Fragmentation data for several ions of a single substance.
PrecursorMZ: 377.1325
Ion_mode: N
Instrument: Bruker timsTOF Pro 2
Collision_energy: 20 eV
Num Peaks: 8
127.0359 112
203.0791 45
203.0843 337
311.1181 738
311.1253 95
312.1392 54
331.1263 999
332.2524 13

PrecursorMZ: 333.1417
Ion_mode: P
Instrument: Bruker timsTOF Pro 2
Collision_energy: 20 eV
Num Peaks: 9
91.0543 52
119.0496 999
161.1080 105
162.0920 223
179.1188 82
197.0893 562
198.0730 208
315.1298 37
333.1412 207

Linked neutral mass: 332.1343 from 377.1325 as [M+HCOO]-, 332.1344 from 333.1417 as [M+H]+
FORMULA	C18H18F2N2O2
FRAGMENTS	from the [M+H]+ precursor, 315.1298 C18H17F2N2O+, 198.0730 C10H10F2NO+, 197.0893 C10H11F2N2+, 119.0496 C8H7O+, 91.0543 C7H7+
SMILES	Cc1cccc(C(=O)NCCNC(=O)Cc2cc(F)ccc2F)c1
